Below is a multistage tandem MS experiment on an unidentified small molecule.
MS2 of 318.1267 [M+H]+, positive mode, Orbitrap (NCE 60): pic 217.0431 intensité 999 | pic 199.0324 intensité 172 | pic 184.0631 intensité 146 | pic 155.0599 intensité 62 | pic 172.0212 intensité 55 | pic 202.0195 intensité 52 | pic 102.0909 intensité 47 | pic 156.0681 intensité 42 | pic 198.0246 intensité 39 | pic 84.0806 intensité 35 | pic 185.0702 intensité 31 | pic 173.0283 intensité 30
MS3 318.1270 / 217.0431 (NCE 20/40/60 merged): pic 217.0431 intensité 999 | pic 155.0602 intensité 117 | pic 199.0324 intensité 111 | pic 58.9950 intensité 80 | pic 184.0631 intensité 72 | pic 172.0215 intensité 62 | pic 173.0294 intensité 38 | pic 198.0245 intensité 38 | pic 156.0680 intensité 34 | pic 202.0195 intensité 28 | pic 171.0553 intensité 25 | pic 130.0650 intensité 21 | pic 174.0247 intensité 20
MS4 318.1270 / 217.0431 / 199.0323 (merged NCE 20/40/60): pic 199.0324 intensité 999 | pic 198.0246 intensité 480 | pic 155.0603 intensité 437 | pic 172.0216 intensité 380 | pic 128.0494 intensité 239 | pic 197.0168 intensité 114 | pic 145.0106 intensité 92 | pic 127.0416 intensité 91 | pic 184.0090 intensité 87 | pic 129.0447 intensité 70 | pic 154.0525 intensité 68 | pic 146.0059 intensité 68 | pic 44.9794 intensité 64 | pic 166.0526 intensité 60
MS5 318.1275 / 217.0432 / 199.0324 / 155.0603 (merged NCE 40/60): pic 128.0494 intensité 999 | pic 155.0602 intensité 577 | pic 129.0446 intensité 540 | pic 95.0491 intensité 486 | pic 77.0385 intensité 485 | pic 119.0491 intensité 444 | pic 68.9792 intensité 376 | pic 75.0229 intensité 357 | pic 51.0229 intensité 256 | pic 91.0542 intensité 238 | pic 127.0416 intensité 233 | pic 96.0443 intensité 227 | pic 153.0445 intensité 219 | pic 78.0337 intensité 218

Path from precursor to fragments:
C16H20N3O2S+, minus C5H11NO gives C11H9N2OS+, minus H2O gives C11H7N2S+, minus CS gives C10H7N2+
Question: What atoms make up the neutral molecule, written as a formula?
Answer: C16H19N3O2S
Question: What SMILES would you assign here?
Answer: C1CCC(CO)N1C(=O)Nc1cccnc1-c1ccc(C)s1
